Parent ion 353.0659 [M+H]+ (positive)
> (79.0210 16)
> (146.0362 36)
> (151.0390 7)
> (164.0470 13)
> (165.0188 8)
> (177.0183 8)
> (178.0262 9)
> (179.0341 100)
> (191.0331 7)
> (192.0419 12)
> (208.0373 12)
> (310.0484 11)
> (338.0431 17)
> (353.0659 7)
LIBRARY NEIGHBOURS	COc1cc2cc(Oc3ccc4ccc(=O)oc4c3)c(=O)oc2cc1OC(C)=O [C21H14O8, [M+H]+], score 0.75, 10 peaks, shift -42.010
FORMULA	C19H12O7
PRECURSOR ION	C19H13O7+
NEUTRAL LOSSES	CH3 (a methyl radical) to 338.0431
SMILES	COc1cc2cc(Oc3ccc4ccc(=O)oc4c3)c(=O)oc2cc1O
NAME	Daphnoretin
INSTRUMENT	Orbitrap ID-X
COLLISION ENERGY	NCE 45%
